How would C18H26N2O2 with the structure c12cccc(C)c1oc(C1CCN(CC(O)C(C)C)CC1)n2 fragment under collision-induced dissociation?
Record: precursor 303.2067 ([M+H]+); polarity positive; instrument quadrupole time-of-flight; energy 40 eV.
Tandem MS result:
96.0815 (I=55) 108.0814 (I=27) 110.0973 (I=13) 134.0609 (I=8) 148.1127 (I=13) 152.1439 (I=23) 160.0762 (I=12) 168.1387 (I=14) 174.0921 (I=40) 186.0922 (I=100) 200.1079 (I=59) 229.1340 (I=28) 242.1543 (I=8) 243.1504 (I=23) 285.1973 (I=45) 303.2079 (I=10)
